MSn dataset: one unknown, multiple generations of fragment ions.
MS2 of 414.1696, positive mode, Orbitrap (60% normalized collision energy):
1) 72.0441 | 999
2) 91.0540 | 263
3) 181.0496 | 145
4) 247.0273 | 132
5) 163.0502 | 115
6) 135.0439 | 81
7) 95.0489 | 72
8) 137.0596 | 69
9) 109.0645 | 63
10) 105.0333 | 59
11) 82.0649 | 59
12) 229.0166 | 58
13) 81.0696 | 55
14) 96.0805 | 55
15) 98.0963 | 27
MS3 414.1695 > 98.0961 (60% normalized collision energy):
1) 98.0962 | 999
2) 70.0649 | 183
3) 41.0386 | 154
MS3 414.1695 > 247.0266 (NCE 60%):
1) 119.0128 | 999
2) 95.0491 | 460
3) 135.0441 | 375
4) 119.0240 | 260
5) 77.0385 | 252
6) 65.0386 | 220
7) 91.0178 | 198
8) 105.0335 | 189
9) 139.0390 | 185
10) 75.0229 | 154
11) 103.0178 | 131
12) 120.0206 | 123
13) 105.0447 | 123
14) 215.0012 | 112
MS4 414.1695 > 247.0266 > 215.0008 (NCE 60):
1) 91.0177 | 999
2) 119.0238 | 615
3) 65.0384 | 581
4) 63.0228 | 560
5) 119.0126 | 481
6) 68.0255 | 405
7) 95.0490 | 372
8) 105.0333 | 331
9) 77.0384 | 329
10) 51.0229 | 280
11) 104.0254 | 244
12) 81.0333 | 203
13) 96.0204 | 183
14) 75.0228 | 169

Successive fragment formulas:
C18H28N3O6S+ -(C12H16N2O6S)-> C6H12N+
1. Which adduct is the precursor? [M+H]+
2. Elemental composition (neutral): C18H27N3O6S
3. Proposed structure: COC(=O)c1ccc(OC)c(S(=O)(=O)NCC2CCN(C(=O)N(C)C)CC2)c1
